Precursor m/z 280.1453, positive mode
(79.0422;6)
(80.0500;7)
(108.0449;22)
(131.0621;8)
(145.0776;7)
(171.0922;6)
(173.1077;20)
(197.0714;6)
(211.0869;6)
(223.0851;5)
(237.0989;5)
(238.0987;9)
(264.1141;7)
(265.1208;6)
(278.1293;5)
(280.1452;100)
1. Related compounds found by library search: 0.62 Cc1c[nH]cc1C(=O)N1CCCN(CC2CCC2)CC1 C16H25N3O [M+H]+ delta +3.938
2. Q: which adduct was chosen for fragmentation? [M+H]+
3. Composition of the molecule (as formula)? C17H17N3O
4. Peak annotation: 264.1141 C16H14N3O+, 238.0987 C14H12N3O+, 211.0869 C13H11N2O+, 173.1077 C11H13N2+, 145.0776 C9H9N2+, 131.0621 C8H7N2+, 108.0449 C6H6NO+, 80.0500 C5H6N+
5. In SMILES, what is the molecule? O=C(c1cccnc1)N1CCN(C2CC2)c2ccccc21
6. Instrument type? Bruker timsTOF Pro 2
7. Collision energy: stepped 20/40/60 eV
8. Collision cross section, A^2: 169.1
